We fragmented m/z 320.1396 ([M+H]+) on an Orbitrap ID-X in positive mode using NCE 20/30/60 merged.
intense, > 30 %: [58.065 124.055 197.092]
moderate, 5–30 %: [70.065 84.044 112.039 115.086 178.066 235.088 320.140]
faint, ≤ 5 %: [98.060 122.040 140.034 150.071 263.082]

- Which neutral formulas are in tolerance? C12H22F4NO2P (-0.3 ppm), C8H22FN5O5S (-0.8 ppm), C16H18FN3O3 (-2.8 ppm), C11H21N5O4S (+2.8 ppm), C14H18ClN7 (+3.5 ppm); 23 CHNOPSFCl formulas within 5 ppm
- Formula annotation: C16H18FN3O3
- Groups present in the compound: amide, lactam, benzene ring, aryl fluoride
- Any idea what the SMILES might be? O=C(NCC(=O)N1CCC1)C1CC(=O)N(c2ccc(F)cc2)C1
